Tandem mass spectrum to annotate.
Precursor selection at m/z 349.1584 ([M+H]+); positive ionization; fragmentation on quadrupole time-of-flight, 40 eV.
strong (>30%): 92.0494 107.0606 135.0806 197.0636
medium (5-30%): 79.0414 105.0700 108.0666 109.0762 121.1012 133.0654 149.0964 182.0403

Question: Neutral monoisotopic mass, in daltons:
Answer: 348.1508
Question: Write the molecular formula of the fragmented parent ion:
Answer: C18H25N2O3S+
Question: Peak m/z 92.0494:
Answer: C6H6N+
Question: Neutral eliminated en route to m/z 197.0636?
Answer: C8H12N2O
Question: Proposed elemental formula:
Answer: C18H24N2O3S
Question: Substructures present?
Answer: sulfonamide; benzene ring; pyridine
Question: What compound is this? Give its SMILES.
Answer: CCOc1cc(C)c(C(C)C)cc1S(=O)(=O)NCc1cccnc1
